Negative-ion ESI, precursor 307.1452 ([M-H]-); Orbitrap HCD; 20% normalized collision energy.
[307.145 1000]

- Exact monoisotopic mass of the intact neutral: 308.1525
- Predicted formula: C19H20N2O2
